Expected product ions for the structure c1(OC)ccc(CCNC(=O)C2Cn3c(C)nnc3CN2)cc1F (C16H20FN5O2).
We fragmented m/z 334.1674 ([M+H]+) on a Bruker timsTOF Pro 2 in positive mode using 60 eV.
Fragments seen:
**Dominant, >30%** 96.0562,103.0548 [C8H7+],109.0461 [C7H6F+],110.0719,137.0829,138.0481,153.0718 [C9H10FO+]
**Intermediate, 5-30%** 77.0393,84.0562 [C3H6N3+],101.0390 [C8H5+],111.0674,118.0415,120.0562,121.0453 [C8H6F+],122.0528 [C8H7F+],123.0619 [C8H8F+],133.0651 [C9H9O+],135.0663 [C6H7N4+],137.0402 [C8H6FO+]
**Minor, <5%** 125.0411 [C7H6FO+]
